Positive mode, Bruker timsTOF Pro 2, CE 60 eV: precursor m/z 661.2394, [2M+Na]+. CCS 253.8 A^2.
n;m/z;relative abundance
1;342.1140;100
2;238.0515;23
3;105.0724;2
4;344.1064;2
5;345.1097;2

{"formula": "C17H21NO3S", "fragments": "342.1140 C17H21NNaO3S+; 238.0515 C9H13NNaO3S+", "rdbe": "8", "name": "2-methoxy-4,5-dimethyl-N-(1-phenylethyl)benzene-1-sulfonamide", "smiles": "CC(NS(=O)(=O)c1cc(C)c(C)cc1OC)c1ccccc1"}
